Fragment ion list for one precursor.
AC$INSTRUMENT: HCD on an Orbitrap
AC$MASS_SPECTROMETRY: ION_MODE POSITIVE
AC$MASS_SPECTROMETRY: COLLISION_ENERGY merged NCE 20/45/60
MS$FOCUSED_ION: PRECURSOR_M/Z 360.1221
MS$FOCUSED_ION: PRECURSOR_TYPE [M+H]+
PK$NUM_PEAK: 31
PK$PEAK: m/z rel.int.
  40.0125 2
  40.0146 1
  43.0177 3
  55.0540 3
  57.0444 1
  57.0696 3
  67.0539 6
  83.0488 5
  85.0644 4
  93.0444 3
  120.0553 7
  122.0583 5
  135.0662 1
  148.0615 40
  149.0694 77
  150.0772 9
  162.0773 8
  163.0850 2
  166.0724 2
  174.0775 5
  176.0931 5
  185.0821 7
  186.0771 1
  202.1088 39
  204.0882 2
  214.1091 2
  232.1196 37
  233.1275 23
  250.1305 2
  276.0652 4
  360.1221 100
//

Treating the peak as [M+H]+ leaves a neutral of 360.1221 - 1.0073 = 359.1148 Da.
Of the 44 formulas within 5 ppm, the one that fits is C17H18ClN5O2 (-0.2 ppm, RDBE 11).
Here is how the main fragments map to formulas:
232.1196 C11H14N5O+, loss of C6H5ClO
202.1088 C10H12N5+, loss of C7H7ClO2
185.0821 C10H9N4+, loss of C7H10ClNO2
162.0773 C7H8N5+, loss of C10H11ClO2
150.0772 C6H8N5+, loss of C11H11ClO2
149.0694 C6H7N5+, loss of C11H12ClO2
148.0615 C6H6N5+, loss of C11H13ClO2
Cleaved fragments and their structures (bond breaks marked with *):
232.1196 *Cc1nn(C2CCOCC2)c2ncnc(N)c12
150.0772 *Cc1nn(*)c2ncnc(N)c12
149.0694 *Cc1nn(*)c2ncnc(N)c12
148.0615 *Cc1nn(*)c2ncnc(N)c12
Solution: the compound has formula C17H18ClN5O2 and SMILES Nc1ncnc2c1c(COc1cccc(Cl)c1)nn2C1CCOCC1.
